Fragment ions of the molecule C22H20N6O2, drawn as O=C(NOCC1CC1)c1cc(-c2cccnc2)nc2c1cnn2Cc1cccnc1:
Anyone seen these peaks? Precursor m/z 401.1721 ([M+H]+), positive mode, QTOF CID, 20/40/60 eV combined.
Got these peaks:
m/e, Height (%), assignment
401.1736, 100.0, C22H21N6O2+
287.1174, 78.2, 
286.1098, 17.1, C17H12N5+
329.1158, 13.6, C18H13N6O+
259.0983, 9.5, 
313.1203, 9.5, C18H13N6+
92.0499, 7.4, C6H6N+
347.1260, 6.9, C18H15N6O2+
93.0577, 5.5, C6H7N+
209.0835, 4.7, C12H9N4+
182.0715, 4.4, 
346.1178, 3.8, C18H14N6O2+
331.1311, 3.8, C18H15N6O+
250.0727, 3.3, C13H8N5O+
CCS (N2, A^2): 202.2
